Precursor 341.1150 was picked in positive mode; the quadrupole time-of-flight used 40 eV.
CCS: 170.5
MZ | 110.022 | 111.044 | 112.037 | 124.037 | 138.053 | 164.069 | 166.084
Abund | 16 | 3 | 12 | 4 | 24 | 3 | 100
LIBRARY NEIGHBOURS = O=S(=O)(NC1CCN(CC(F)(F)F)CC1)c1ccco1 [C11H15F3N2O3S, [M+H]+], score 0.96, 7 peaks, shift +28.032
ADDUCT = [M+H]+
NEUTRAL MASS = 340.1068
CANDIDATE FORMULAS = C13H19F3N2O3S (+2.6 ppm), C23H16O3 (-6.5 ppm), C12H17N6O4P (+8.3 ppm), C20H17FO4 (-9.9 ppm); 87 CHNOPSFCl formulas within 10 ppm
FORMULA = C13H19F3N2O3S
GROUPS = tertiary amine; sulfonamide; piperidine; furan; trifluoromethyl
SMILES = Cc1cc(S(=O)(=O)NC2CCN(CC(F)(F)F)CC2)c(C)o1
